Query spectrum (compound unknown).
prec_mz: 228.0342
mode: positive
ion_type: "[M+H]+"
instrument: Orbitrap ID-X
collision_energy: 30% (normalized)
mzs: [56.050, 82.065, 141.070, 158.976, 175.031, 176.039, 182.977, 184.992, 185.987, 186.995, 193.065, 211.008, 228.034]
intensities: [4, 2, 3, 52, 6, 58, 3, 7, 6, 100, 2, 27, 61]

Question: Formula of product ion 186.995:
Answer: C8H7Cl2N+
Question: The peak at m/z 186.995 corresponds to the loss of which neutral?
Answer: C3H5
Question: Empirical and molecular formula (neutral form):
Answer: C11H11Cl2N
Question: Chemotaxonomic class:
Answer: Organoheterocyclic compounds > Piperidines > Phenylpiperidines
Question: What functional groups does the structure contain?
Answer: secondary amine, benzene ring, piperidine, pyrrolidine, aryl chloride
Question: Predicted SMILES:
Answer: Clc1ccc(C23CNCC2C3)cc1Cl
Question: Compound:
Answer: Amitifadine
